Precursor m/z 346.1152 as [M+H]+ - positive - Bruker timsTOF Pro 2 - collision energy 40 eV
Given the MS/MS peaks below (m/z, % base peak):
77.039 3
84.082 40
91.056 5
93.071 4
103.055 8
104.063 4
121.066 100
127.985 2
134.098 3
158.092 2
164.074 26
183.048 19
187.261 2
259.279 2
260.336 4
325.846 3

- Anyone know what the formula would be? C15H23NO4S2
- Any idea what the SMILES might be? CC(c1ccc(S(C)(=O)=O)cc1)N1CCCC(S(C)(=O)=O)C1
